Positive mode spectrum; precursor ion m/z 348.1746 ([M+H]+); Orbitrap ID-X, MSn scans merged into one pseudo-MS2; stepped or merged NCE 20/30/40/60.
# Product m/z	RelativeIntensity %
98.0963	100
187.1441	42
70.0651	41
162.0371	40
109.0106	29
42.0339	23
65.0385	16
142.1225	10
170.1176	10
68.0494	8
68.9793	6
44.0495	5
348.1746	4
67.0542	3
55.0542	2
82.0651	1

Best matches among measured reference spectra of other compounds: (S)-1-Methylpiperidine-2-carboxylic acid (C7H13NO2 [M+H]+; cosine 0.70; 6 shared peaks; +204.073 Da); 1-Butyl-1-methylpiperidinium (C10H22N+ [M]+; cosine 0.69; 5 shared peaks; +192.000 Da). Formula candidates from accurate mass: C12H24F3N3O5 (+1.5 ppm), C15H26FN3O3S (-1.6 ppm), C18H25N3O2S (+1.7 ppm), C13H20F3N7O (-2.4 ppm), C15H29ClF3NS (+3.4 ppm); 26 CHNOPSFCl formulas within 5 ppm. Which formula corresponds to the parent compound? C18H25N3O2S. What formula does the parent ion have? C18H26N3O2S+. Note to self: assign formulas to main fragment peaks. 187.1441 C9H19N2O2+; 98.0963 C6H12N+; 70.0651 C4H8N+. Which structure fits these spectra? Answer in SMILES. O=C(CN1CCCCC1CCO)NCCc1nc2ccccc2s1.
